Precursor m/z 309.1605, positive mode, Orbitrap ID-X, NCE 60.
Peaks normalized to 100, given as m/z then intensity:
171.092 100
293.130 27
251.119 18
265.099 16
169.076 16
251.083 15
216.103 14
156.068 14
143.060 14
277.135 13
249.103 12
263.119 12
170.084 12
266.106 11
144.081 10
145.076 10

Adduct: [M+H]+
Neutral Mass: 308.1525
Precursor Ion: C19H21N2O2+
Fragments: 293.130 C18H17N2O2+, 265.099 C16H13N2O2+, 251.119 C16H15N2O+, 251.083 C15H11N2O2+, 216.103 C13H14NO2+, 171.092 C11H11N2+, 169.076 C11H9N2+, 156.068 C10H8N2+
Formula: C19H20N2O2
Rdbe: 11
Class: Benzenoids > Benzene and substituted derivatives > Methoxybenzenes
Groups: methoxy; benzene ring; pyridine
Name: Gts-21
Smiles: COc1ccc(C=C2CCCN=C2c2cccnc2)c(OC)c1
